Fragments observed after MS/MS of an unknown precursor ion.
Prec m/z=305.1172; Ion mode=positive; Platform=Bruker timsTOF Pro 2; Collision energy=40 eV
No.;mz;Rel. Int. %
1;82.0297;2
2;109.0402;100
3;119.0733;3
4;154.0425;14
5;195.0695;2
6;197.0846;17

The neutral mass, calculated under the [M+H]+ assumption, is 305.1172 - 1.0073 = 304.1099 Da.
51 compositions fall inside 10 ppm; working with C15H17ClN4O (+2.7 ppm; RDBE 9).
Given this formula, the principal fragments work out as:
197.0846 C10H14ClN2+, loss of C5H4N2O
154.0425 C8H9ClN+, loss of C7H9N3O
109.0402 C5H5N2O+, loss of C10H13ClN2
Our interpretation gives 1-(3-chlorophenyl)-4-(5-methyl-1H-pyrazole-4-carbonyl)piperazine (C15H17ClN4O): Cc1[nH]ncc1C(=O)N1CCN(c2cccc(Cl)c2)CC1
